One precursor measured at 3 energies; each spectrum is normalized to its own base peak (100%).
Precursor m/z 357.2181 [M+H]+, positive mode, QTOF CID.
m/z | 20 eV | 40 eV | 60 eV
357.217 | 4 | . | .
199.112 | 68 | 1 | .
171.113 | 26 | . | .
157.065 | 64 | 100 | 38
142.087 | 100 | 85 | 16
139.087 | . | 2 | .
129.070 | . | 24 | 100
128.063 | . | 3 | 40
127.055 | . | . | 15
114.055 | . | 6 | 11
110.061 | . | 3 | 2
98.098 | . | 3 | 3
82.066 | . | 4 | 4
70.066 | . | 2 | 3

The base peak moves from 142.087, C7H12NO2+, at the lowest energy to 129.070, C10H9+, at the highest.
1. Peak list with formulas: 199.112 C14H15O+, 171.113 C8H15N2O2+, 157.065 C11H9O+, 142.087 C7H12NO2+, 129.070 C10H9+, 128.063 C10H8+, 127.055 C10H7+, 114.055 C5H8NO2+
2. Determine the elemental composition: C21H28N2O3
3. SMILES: N1(C(=O)NCc2c(OC(C)C)ccc3ccccc23)CCC(OC)CC1
